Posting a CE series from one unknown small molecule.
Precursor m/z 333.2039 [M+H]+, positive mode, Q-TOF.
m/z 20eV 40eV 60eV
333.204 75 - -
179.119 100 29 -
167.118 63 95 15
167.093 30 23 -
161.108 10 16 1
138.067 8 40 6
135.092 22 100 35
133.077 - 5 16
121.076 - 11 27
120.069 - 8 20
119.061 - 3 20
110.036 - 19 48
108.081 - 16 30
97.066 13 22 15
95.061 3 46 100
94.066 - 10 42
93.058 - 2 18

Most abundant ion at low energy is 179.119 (C10H15N2O+); at high energy it is 95.061 (C5H7N2+).
- Formula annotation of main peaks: 179.119 C10H15N2O+, 167.118 C9H15N2O+, 167.093 C7H11N4O+, 161.108 C10H13N2+, 138.067 C6H8N3O+, 135.092 C8H11N2+, 133.077 C8H9N2+, 121.076 C7H9N2+
- Deduce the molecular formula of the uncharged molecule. C16H24N6O2
- Putative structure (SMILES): CCn1nnc(C)c1C(=O)NCC1CCCOC1c1cnn(C)c1
